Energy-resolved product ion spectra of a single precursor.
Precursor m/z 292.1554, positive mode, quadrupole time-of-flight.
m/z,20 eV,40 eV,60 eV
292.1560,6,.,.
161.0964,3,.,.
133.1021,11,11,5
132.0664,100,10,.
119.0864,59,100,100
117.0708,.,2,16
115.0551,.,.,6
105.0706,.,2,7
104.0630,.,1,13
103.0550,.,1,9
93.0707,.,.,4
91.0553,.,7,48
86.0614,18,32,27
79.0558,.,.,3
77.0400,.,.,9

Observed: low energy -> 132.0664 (C5H10NO3+) base peak; high energy -> 119.0864 (C9H11+) base peak.
Ion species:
[M+H]+
Assign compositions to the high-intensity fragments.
133.1021 C10H13+, 132.0664 C5H10NO3+, 119.0864 C9H11+, 117.0708 C9H9+, 104.0630 C8H8+, 91.0553 C7H7+, 86.0614 C4H8NO+
Q: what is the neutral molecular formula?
C16H21NO4
Proposed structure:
Cc1ccc(CCC(=O)N2CCOCC2C(=O)O)c(C)c1
